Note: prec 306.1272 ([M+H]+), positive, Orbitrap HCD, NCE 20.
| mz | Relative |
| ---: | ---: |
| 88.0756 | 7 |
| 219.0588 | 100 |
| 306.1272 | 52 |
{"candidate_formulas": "C15H19N3O2S (+0.4 ppm), C13H21FNO4P (+2.3 ppm), C10H22F3N3S2 (-2.6 ppm); 20 CHNOPSFCl formulas within 5 ppm", "formula": "C15H19N3O2S", "rdbe": "8", "smiles": "Cc1ccc2[nH]c(SCC(=O)N3CCOCC3)nc2c1C", "name": "2-(4,5-Dimethyl-1H-benzoimidazol-2-ylsulfanyl)-1-morpholin-4-yl-ethanone"}
